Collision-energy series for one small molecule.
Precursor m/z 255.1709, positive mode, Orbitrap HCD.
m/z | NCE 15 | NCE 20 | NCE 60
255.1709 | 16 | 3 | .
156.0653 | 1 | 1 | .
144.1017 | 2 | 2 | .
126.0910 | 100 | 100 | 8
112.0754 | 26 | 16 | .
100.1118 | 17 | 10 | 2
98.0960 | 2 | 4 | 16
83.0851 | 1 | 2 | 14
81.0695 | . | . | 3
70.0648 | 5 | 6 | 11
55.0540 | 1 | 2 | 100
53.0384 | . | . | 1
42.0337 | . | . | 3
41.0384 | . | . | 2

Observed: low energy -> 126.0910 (C7H12NO+) base peak; high energy -> 55.0540 (C4H7+) base peak.
ADDUCT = [M+H]+
FORMULA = C13H22N2O3
SMILES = CC1CCCCN1C(=O)N(CCC(=O)O)C1CC1
